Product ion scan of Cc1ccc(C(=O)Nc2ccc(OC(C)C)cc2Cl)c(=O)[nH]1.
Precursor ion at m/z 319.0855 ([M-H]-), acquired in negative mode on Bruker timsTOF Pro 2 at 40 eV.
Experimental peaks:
140.998 = 100; 240.053 = 13; 276.030 = 7
CCS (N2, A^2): 190.9
